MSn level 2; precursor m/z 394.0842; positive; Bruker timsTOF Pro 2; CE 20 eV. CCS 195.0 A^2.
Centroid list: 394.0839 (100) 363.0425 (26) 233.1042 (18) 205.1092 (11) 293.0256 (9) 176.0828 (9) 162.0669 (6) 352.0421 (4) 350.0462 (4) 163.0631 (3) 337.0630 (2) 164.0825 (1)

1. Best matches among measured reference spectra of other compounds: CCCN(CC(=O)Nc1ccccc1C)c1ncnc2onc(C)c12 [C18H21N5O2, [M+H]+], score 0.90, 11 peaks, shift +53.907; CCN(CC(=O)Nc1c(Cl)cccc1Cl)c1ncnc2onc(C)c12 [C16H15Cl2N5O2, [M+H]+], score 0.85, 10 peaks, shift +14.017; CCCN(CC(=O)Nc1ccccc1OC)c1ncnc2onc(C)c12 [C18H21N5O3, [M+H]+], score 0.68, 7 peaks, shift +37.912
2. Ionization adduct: [M+H]+
3. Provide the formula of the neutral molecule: C17H17Cl2N5O2
4. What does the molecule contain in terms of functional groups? amide; benzene ring; pyrimidine; aryl chloride
5. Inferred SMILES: CCCN(CC(=O)Nc1ccc(Cl)cc1Cl)c1ncnc2onc(C)c12
6. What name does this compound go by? N-(2,4-dichlorophenyl)-2-({3-methyl-[1,2]oxazolo[5,4-d]pyrimidin-4-yl}(propyl)amino)acetamide
